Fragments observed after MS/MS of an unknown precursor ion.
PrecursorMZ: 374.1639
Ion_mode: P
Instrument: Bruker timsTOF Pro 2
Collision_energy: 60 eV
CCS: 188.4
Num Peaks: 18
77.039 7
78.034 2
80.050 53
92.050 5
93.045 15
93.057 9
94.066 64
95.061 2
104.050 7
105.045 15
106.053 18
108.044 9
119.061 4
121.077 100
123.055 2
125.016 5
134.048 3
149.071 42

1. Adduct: [M+H]+
2. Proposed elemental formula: C20H24ClN3O2
3. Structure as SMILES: c1(C2(CNC(=O)c3cn(C)nc3C3CC3)CCOCC2)cccc(Cl)c1
4. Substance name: N-{[4-(3-chlorophenyl)oxan-4-yl]methyl}-3-cyclopropyl-1-methyl-1H-pyrazole-4-carboxamide
